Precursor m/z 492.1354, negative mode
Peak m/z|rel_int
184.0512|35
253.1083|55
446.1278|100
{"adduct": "[M+HCOO]-", "formula": "C23H21N5O3S", "precursor_ion": "C24H22N5O5S-", "fragments": "446.1278 C23H20N5O3S-", "smiles": "c1(N2CCN(C(=S)NCc3ccc4c(c3)OCO4)CC2)ncnc2c1oc1ccccc12", "name": "Amuvatinib", "instrument": "Orbitrap ID-X", "collision_energy": "stepped or merged NCE 15/20/60"}
